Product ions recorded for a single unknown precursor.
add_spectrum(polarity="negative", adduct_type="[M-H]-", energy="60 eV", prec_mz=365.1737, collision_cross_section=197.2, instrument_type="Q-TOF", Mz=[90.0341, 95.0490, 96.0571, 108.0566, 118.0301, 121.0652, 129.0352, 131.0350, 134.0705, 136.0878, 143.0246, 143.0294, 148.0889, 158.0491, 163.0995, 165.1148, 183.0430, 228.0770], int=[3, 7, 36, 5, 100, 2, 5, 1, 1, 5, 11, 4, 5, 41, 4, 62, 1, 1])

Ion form [M-H]-; neutral M computed as 365.1737 + 1.0073 = 366.1810.
Formula: C19H22N6O2, +1.5 ppm, RDBE 12 (one of 62 candidates at 10 ppm).
Annotated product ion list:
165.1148 C8H13N4-, loss of C11H8N2O2
163.0995 C8H11N4-, loss of C11H10N2O2
148.0889 C8H10N3-, loss of C11H11N3O2
136.0878 C7H10N3-, loss of C12H11N3O2
108.0566 C5H6N3-, loss of C14H15N3O2
96.0571 C4H6N3-, loss of C15H15N3O2
95.0490 C6H7O-, loss of C13H14N6O
Interpreted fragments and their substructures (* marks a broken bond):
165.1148 *N1CCCC(c2n[nH]c(C)n2)C1
163.0995 *N1CCCC(c2n[nH]c(C)n2)C1
148.0889 *CCCC(C*)c1n[nH]c(C)n1
96.0571 *C(*)c1n[nH]c(C)n1
Structure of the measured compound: 1-[3-(4-methoxyphenyl)-1H-pyrazole-5-carbonyl]-3-(5-methyl-1H-1,2,4-triazol-3-yl)piperidine, C19H22N6O2, COc1ccc(-c2cc(C(=O)N3CCCC(c4n[nH]c(C)n4)C3)[nH]n2)cc1.
Isomers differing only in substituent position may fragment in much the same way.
